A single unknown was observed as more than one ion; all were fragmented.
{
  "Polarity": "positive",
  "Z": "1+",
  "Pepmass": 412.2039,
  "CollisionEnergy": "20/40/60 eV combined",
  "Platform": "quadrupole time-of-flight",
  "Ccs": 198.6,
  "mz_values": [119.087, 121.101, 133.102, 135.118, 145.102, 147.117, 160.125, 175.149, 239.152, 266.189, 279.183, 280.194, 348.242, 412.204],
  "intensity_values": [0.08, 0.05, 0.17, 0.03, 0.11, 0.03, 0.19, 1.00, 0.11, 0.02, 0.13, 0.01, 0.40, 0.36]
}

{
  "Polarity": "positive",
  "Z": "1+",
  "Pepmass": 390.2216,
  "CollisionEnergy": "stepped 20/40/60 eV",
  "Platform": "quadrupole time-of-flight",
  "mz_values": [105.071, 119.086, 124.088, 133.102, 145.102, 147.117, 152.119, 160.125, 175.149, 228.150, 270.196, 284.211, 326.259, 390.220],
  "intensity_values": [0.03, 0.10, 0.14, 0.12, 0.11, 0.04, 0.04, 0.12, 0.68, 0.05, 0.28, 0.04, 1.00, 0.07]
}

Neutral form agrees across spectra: 389.2147 from 412.2039 as [M+Na]+; 389.2143 from 390.2216 as [M+H]+.
Q: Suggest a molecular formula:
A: C21H31N3O2S
Q: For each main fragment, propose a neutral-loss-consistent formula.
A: from the [M+H]+ precursor, 175.149 C13H19+, 160.125 C12H16+, 145.102 C11H13+, 124.088 C6H10N3+, 119.086 C9H11+
Q: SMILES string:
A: Cc1cc(C(C)(C)C)cc(C)c1CS(=O)(=O)c1nnc(C(C)C)n1C1CC1
